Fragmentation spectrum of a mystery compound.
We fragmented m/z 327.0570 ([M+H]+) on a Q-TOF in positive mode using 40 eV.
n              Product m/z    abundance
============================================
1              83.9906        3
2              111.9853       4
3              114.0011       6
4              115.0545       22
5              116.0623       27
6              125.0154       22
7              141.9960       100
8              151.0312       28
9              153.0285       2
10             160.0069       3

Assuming [M+H]+, subtracting the adduct gives 327.0570 - 1.0073 = 326.0497 Da for the neutral.
Of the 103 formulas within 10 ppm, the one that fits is C14H15ClN2O3S (+1.6 ppm, RDBE 8).
Interpretation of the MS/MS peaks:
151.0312 C9H8Cl+, loss of C5H8N2O3S
141.9960 C5H4NO2S+, loss of C9H12ClNO
125.0154 C7H6Cl+, loss of C7H10N2O3S; chlorobenzyl
116.0623 C9H8+, loss of C5H8ClN2O3S
115.0545 C9H7+, loss of C5H9ClN2O3S
114.0011 C4H4NOS+, loss of C10H12ClNO2
111.9853 C4H2NOS+, loss of C10H14ClNO2
Likely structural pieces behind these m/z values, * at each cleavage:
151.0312 *CC(C*)c1ccc(Cl)cc1
141.9960 *C(=O)c1csc(CO)n1
125.0154 *C(*)c1ccc(Cl)cc1
114.0011 *c1csc(CO)n1
So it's O=C(NCC(CO)c1ccc(Cl)cc1)c1csc(CO)n1, which fits C14H15ClN2O3S.
